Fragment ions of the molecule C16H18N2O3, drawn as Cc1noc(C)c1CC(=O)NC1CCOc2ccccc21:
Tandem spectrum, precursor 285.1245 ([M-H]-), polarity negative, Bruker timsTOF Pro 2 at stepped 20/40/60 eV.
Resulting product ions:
93.0350 (71), 110.0615 (7), 118.0298 (40), 120.0459 (100), 146.0615 (8), 148.0774 (12), 257.0931 (34), 285.1256 (78)
CCS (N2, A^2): 168.0
